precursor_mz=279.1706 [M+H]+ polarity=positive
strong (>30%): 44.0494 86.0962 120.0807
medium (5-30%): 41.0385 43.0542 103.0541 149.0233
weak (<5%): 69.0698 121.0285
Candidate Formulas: C15H22N2O3 (+1.0 ppm), C13H24F2N2S (+1.8 ppm), C12H23FN2O4 (-3.1 ppm), C9H23N6O2P (+4.7 ppm); 7 CHNOPSFCl formulas within 5 ppm
Formula: C15H22N2O3
Precursor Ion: C15H23N2O3+
Fragments: 120.0807 C8H10N+, 86.0962 C5H12N+, 44.0494 C2H6N+, 43.0542 C3H7+, 41.0385 C3H5+
Diagnostic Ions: 120.0807 = phenylalanine immonium; 86.0962 = leucine/isoleucine immonium
Class: Organic acids and derivatives > Carboxylic acids and derivatives > Amino acids, peptides, and analogues
Smiles: C(=O)(O)C(Cc1ccccc1)NC(=O)C(N)CC(C)C
Name: H-leu-phe-oh
Instrument: Orbitrap ID-X
Collision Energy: NCE 60%
